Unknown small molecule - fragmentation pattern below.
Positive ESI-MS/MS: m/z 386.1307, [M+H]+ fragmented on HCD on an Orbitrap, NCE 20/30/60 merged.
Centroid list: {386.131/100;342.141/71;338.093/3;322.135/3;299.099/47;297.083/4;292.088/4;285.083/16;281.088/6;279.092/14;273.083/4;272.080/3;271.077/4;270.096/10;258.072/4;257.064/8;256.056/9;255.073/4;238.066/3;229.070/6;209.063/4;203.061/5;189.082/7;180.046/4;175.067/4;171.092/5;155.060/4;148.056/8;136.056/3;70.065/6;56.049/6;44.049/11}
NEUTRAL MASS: 385.1238
FRAGMENTS: 342.141 C19H18F2N3O+; 299.099 C17H13F2N2O+; 285.083 C16H11F2N2O+
NEUTRAL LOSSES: CO2 (carbon dioxide) to 342.141
FORMULA: C20H17F2N3O3
CLASS: Organoheterocyclic compounds > Quinolines and derivatives > Phenylquinolines
SMILES: O=C(O)c1cn(-c2ccc(F)cc2)c2cc(N3CCNCC3)c(F)cc2c1=O
NAME: Sarafloxacin
